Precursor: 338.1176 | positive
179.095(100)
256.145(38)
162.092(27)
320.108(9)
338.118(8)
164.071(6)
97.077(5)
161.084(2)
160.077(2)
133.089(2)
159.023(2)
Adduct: [M+H]+
Neutral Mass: 337.1096
Candidate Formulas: C11H22ClF2NO6 (-0.1 ppm), C15H16F5NO2 (+0.6 ppm), C15H19N3O4S (+2.1 ppm); 68 CHNOPSFCl formulas within 10 ppm
Formula: C15H19N3O4S
Name: 2-(1,4-dimethyl-1H-pyrazole-5-sulfonamido)-3-(propan-2-yl)benzoic acid
Smiles: Cc1cnn(C)c1S(=O)(=O)Nc1c(C(=O)O)cccc1C(C)C
Instrument: Bruker timsTOF Pro 2
Collision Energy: 20 eV
Ccs: 172.3
